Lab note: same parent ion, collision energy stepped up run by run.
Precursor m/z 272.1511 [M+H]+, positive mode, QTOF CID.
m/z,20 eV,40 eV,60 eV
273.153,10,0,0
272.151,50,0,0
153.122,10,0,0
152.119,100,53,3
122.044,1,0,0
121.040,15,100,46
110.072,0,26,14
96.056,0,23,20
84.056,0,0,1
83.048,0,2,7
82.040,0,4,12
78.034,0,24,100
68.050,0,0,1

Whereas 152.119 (C8H14N3+) is the most intense fragment under gentle conditions, 78.034 (C5H4N+) prevails under harsh ones.
Empirical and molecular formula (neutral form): C14H17N5O. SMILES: O=C(Nc1ccccn1)c1nnc2n1CCCCCC2.
